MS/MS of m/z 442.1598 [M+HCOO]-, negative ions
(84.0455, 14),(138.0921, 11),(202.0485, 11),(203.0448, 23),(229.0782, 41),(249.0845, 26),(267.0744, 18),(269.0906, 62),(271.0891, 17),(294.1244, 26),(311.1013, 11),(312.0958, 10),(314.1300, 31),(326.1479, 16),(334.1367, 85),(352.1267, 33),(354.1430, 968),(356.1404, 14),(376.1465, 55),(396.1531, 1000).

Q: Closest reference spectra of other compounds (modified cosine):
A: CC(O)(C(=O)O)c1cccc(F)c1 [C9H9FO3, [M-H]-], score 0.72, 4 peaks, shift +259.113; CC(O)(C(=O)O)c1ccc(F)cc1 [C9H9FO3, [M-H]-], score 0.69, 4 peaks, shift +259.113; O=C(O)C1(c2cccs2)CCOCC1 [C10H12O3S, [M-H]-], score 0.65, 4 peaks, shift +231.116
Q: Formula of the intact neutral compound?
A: C19H22F3N3O3
Q: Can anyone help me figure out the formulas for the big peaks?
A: 396.1531 C19H21F3N3O3-, 376.1465 C19H20F2N3O3-, 354.1430 C17H19F3N3O2-, 334.1367 C17H18F2N3O2-, 269.0906 C13H12F3N2O-
Q: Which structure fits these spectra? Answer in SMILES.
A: CC(=O)Nc1cc(C(=O)N2CCC(NC(=O)C3CC3)CC2)cc(C(F)(F)F)c1
Q: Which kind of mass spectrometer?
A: Bruker timsTOF Pro 2
Q: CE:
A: 40 eV
Q: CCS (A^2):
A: 203.7
